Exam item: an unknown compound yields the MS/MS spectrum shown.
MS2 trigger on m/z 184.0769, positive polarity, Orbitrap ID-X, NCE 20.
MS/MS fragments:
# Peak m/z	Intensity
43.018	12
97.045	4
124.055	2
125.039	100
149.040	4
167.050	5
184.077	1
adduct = [M+H]+
formula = C9H10FNO2
groups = carboxylic acid, primary amine, benzene ring, aryl fluoride
smiles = NC(CC(=O)O)c1cccc(F)c1
